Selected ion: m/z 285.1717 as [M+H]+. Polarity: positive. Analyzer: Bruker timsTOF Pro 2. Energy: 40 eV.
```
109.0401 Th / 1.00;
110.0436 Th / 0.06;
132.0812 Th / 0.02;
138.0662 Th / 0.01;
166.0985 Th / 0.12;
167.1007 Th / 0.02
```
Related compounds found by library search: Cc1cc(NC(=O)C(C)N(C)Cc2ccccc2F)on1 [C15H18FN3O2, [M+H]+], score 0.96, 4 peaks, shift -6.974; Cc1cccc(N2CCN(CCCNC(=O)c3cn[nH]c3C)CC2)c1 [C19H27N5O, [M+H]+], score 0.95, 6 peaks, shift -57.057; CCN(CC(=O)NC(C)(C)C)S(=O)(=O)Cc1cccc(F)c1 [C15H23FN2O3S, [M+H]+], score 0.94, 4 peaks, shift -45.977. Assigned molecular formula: C16H20N4O. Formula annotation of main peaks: 166.0985 C8H12N3O+; 109.0401 C5H5N2O+. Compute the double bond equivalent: 9. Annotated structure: Cn1cc(C(=O)NCCCN2CCc3ccccc32)cn1. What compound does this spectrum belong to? N-[3-(2,3-dihydro-1H-indol-1-yl)propyl]-1-methyl-1H-pyrazole-4-carboxamide.
